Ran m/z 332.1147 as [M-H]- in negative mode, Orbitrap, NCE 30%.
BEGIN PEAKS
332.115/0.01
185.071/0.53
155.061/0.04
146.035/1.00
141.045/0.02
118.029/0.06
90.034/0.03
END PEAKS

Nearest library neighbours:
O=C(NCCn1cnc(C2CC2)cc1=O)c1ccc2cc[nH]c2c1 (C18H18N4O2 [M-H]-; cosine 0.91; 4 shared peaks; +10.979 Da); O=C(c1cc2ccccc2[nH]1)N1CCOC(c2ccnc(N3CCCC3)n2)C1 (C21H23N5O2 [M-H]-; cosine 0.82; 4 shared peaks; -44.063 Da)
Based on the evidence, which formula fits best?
C18H15N5O2
Product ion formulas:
185.071 C11H9N2O-, 155.061 C10H7N2-
Any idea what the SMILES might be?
O=C(NCCn1nnc2ccccc2c1=O)c1c[nH]c2ccccc12
